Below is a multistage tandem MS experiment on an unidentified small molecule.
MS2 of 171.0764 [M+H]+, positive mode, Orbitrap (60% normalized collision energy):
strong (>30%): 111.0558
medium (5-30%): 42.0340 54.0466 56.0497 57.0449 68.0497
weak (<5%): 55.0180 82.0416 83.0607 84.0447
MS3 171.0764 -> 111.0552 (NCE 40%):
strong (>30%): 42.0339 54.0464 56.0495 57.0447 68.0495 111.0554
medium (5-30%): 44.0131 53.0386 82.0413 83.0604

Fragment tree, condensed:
C7H11N2O3+ -(C2H4O2)-> C5H7N2O+
Question: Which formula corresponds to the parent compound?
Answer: C7H10N2O3
Question: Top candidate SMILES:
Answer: CC1=NNC(=O)C1CCC(=O)O
